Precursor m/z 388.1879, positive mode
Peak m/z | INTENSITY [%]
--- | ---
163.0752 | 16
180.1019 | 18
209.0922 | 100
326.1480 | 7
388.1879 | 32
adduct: [M+H]+
formula: C20H25N3O5
groups: amide, imide, urea, benzene ring
smiles: O=C(CCN1C(=O)NC2(CCCC2)C1=O)NCCc1ccc2c(c1)OCCO2
instrument: Orbitrap ID-X
collision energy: NCE 20%
